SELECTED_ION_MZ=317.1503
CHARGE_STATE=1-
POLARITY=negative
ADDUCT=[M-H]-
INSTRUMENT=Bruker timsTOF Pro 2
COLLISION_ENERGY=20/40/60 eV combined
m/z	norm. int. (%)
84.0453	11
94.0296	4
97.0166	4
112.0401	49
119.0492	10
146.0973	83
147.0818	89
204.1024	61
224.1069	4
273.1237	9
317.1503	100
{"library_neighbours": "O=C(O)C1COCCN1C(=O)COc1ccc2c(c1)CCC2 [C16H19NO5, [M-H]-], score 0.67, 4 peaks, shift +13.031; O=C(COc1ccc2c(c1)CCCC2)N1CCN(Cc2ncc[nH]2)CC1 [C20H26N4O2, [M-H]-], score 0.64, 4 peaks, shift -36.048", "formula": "C17H22N2O4", "rdbe": "8", "groups": "amide; alcohol; benzene ring", "smiles": "NC(=O)C1(NC(=O)COc2ccc3c(c2)CCCC3)CC(O)C1"}
